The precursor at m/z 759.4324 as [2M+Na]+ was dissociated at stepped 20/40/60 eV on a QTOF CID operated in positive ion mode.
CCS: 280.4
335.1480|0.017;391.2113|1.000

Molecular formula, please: C21H28N4O2
Peak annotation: 391.2113 C21H28N4NaO2+
Canonical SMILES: c1ccc(C(=O)NC2CCN(C(=O)c3cc(C)n(C(C)(C)C)n3)CC2)cc1
